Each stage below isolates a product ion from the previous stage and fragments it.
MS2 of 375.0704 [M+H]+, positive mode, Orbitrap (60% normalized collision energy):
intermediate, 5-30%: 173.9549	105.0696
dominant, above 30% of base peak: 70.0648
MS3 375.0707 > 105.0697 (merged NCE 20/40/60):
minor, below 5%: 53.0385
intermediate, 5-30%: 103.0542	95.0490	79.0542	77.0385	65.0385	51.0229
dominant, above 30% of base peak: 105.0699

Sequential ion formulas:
C18H20BrN2O2+ -(C10H11BrN2O2)-> C8H9+
Formula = C18H19BrN2O2
Smiles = Cc1cccc(CC(=O)N2CCC(Oc3ncccc3Br)C2)c1
